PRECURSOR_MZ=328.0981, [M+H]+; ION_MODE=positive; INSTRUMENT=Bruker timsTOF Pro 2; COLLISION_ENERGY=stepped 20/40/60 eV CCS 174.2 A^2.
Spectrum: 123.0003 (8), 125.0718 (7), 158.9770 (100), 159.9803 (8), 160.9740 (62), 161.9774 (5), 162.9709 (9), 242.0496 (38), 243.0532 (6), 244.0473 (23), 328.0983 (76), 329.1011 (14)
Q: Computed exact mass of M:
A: 327.0905
Q: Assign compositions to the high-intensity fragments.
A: 242.0496 C12H14Cl2N+; 158.9770 C7H5Cl2+; 125.0718 C6H9N2O+; 123.0003 C7H4Cl+
Q: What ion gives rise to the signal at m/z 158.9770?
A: C7H5Cl2+
Q: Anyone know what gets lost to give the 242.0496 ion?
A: C3H6N2O
Q: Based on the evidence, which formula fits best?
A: C15H19Cl2N3O
Q: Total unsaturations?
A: 7
Q: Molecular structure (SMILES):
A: O=C1NCCN1C1CCN(Cc2cc(Cl)cc(Cl)c2)CC1
